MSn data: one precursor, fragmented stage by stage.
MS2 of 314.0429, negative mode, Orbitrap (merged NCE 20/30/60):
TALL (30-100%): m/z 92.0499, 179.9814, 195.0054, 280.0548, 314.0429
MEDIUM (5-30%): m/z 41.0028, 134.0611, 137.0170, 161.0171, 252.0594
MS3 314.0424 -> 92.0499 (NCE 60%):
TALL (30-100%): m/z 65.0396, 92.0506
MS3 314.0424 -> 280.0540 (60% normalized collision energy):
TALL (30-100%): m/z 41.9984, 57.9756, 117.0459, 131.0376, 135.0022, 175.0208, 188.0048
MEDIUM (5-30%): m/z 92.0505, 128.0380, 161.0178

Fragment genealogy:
C15H12N3OS2- -(C9H6N2OS2)-> C6H6N-
C15H12N3OS2- -(H2S)-> C15H10N3OS-
Determine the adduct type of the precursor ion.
[M-H]-
Composition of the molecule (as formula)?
C15H13N3OS2
Enter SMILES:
O=C(CSCc1ccc2nsnc2c1)Nc1ccccc1
What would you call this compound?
2-[(2,1,3-benzothiadiazol-5-ylmethyl)sulfanyl]-N-phenylacetamide
